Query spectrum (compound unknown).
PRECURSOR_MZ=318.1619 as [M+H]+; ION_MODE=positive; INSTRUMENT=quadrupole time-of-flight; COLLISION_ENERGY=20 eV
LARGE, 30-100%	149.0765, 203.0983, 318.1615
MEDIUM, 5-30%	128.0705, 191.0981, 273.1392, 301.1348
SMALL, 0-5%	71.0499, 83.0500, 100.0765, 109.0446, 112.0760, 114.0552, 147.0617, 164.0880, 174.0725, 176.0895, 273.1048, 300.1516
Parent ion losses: H3N (ammonia) to 301.1348
Formula: C17H20FN3O2
Top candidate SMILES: Cc1ccc(F)cc1C1(c2noc(C3OCCC3CN)n2)CC1
